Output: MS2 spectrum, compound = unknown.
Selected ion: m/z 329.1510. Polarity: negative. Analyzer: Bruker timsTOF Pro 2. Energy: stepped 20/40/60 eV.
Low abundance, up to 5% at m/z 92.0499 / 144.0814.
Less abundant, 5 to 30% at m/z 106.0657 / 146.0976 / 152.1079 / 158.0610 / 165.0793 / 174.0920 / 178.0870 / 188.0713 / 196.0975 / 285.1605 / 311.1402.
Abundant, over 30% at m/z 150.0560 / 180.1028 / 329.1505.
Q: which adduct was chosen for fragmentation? [M-H]-. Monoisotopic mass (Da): 330.1580. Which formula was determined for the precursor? C18H21N2O4-. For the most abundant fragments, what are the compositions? 285.1605 C17H21N2O2-; 180.1028 C10H14NO2-; 150.0560 C8H8NO2-. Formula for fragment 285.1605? C17H21N2O2-. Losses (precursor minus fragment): CO2 (carbon dioxide) to 285.1605. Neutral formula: C18H22N2O4. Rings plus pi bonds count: 9. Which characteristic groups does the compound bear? carboxylic acid, amide, lactam, benzene ring. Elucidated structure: O=C(O)CN(C(=O)C1CC(=O)N(C2CCCC2)C1)c1ccccc1. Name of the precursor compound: 2-[1-(1-cyclopentyl-5-oxopyrrolidin-3-yl)-N-phenylformamido]acetic acid.
